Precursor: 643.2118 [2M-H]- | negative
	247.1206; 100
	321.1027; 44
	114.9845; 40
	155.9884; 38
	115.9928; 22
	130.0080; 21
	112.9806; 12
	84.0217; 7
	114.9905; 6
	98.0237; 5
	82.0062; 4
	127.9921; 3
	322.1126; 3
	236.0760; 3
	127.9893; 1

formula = C14H18N4O3S
smiles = CC(C)Oc1ccc(CNC(=O)CSc2n[nH]c(=O)[nH]2)cc1
instrument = Bruker timsTOF Pro 2
collision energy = 60 eV
ccs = 238.5
